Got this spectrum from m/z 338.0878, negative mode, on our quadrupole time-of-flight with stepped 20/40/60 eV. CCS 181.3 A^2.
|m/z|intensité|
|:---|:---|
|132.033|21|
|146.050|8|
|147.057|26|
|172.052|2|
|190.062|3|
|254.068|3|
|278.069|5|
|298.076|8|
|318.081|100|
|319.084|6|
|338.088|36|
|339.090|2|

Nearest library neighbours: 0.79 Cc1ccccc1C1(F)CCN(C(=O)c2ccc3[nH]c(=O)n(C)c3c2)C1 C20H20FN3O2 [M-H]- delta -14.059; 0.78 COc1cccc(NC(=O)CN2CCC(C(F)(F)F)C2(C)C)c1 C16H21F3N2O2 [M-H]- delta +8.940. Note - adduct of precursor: [M-H]-. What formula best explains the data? C14H12F3N5O2. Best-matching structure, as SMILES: Cn1c(=O)[nH]c2cc(C(=O)Nc3ccn(CC(F)(F)F)n3)ccc21. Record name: 1-methyl-2-oxo-N-[1-(2,2,2-trifluoroethyl)-1H-pyrazol-3-yl]-2,3-dihydro-1H-1,3-benzodiazole-5-carboxamide.
